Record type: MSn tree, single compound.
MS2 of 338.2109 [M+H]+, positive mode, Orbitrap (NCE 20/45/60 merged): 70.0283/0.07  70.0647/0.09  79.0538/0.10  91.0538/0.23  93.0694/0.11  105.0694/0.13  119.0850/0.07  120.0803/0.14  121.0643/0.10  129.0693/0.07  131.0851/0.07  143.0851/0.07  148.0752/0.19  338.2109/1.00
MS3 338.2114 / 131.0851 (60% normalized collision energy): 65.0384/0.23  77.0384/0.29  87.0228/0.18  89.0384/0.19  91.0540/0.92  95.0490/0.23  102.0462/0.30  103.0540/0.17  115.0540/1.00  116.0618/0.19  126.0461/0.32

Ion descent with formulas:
C22H28NO2+, minus C12H17NO2 gives C10H11+
{"formula": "C22H27NO2", "class": "Lipids and lipid-like molecules > Steroids and steroid derivatives > Estrane steroids", "name": "Danatrol", "smiles": "C#CC1(O)CCC2C3CCC4=Cc5oncc5CC4(C)C3CCC21C"}
